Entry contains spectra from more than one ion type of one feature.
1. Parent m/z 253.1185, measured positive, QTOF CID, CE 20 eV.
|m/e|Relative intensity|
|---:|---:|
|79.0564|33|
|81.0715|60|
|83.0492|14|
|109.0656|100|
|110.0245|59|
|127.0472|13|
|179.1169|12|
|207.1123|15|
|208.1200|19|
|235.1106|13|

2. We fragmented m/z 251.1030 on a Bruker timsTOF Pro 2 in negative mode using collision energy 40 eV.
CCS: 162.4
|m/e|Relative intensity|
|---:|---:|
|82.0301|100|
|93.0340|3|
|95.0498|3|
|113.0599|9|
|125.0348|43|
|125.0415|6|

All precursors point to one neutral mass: 252.1112 from 253.1185 as [M+H]+, 252.1103 from 251.1030 as [M-H]-.
{"formula": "C12H16N2O4", "fragments": "from the [M+H]+ precursor, 207.1123 C11H15N2O2+, 110.0245 C5H4NO2+, 109.0656 C7H9O+, 81.0715 C6H9+, 79.0564 C6H7+", "name": "2-(cyclopropylmethyl)-3-[(4-methyl-1,3-oxazol-5-yl)formamido]propanoic acid", "smiles": "Cc1ncoc1C(=O)NCC(CC1CC1)C(=O)O"}
